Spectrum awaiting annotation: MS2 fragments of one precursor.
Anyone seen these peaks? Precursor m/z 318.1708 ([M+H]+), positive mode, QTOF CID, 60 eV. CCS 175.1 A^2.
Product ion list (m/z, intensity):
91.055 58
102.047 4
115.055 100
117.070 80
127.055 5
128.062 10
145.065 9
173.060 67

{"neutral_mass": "317.1627", "precursor_ion": "C18H24NO4+", "fragments": "173.060 C11H9O2+, 145.065 C10H9O+, 128.062 C10H8+, 127.055 C10H7+, 117.070 C9H9+, 115.055 C9H7+, 102.047 C8H6+, 91.055 C7H7+", "formula": "C18H23NO4", "rdbe": "8", "groups": "amide; alcohol; methoxy; benzene ring; pyrrolidine; furan", "smiles": "COCC1(CO)CCN(C(=O)c2oc3c(C)cccc3c2C)C1"}
